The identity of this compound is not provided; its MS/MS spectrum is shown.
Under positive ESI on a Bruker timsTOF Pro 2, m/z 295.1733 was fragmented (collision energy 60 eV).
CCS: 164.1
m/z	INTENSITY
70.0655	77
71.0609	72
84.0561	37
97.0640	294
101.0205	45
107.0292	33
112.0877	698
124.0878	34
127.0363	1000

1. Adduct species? [M+H]+
2. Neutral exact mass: 294.1656
3. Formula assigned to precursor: C15H21F2N4+
4. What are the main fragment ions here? 127.0363 C7H5F2+, 112.0877 C5H10N3+, 97.0640 C4H7N3+
5. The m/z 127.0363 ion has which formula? C7H5F2+
6. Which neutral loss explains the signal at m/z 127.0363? C8H16N4
7. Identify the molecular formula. C15H20F2N4
8. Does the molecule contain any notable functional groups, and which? secondary amine, benzene ring, aryl fluoride
9. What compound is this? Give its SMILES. CCc1nnc(CNC(CC)c2cc(F)ccc2F)n1C
